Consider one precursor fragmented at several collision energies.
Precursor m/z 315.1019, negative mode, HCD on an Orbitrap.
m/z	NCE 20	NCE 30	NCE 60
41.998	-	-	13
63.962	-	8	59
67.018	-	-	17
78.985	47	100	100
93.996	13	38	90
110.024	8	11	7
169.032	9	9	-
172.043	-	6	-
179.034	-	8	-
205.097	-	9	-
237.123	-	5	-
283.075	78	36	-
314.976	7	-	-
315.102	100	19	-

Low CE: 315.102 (C13H19N2O5S-) most intense. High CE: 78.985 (CH3O2S-) most intense.
Q: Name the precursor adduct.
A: [M-H]-
Q: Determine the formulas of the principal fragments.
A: 283.075 C12H15N2O4S-; 110.024 C5H4NO2-; 93.996 CH4NO2S-; 78.985 CH3O2S-; 67.018 C4H3O-; 63.962 O2S-; 41.998 CNO-
Q: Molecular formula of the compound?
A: C13H20N2O5S
Q: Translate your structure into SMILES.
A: COC1(CNC(=O)c2ccoc2)CCN(S(C)(=O)=O)CC1
